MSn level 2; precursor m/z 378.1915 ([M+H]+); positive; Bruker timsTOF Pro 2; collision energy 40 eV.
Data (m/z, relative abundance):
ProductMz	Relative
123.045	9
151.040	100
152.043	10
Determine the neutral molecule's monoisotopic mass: 377.1838. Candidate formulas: C11H29FN5O6P (+0.7 ppm), C20H27NO6 (+1.0 ppm), C14H28FN7S2 (+2.8 ppm), C10H26ClF2N9O2 (-6.3 ppm), C16H28F5NOS (+8.1 ppm); 60 CHNOPSFCl formulas within 10 ppm. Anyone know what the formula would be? C20H27NO6. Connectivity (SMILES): COc1cc(C(=O)N(CC(=O)O)C2CCOCC2)ccc1OC1CCCC1. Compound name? 2-{1-[4-(cyclopentyloxy)-3-methoxyphenyl]-N-(oxan-4-yl)formamido}acetic acid.
